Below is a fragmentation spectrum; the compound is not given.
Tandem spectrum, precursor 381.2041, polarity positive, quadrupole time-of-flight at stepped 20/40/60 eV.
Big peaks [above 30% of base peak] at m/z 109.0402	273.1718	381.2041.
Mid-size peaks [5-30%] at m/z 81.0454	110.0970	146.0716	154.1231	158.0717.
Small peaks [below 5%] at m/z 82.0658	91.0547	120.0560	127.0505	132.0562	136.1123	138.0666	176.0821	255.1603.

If [M+H]+ is correct, the neutral compound is 381.2041 - 1.0073 = 380.1968 Da.
Tolerance 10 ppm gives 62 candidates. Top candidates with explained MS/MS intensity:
C17H25FN6O3 -1.0 ppm, 100%
C20H24N6O2 +2.0 ppm, 100%
C18H29N4O3P -2.4 ppm, 100%
C15H25ClN10 +4.2 ppm, 100%
C19H28N2O6 +5.5 ppm, 100%
C20H24N6O2 and C15H25ClN10 explain the fragments about equally well. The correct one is C20H24N6O2 (+2.0 ppm, RDBE 12).
Interpreting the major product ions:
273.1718 C15H21N4O+, loss of C5H4N2O
146.0716 C8H8N3+, loss of C12H17N3O2
110.0970 C7H12N+, loss of C13H13N5O2
109.0402 C5H5N2O+, loss of C15H20N4O
81.0454 C4H5N2+, loss of C16H20N4O2
Correct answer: Cc1nc(C(=O)N2CCC(C3OCCC3Nc3ccc(C#N)cn3)CC2)c[nH]1 with formula C20H24N6O2
